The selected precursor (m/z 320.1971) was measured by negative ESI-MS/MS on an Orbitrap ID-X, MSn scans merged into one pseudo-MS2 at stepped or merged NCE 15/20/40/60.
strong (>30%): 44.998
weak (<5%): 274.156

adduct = [M+HCOO]-
formula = C16H25N3O
smiles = CCC(C)NC(=O)NCC(C)N1CCc2ccccc21
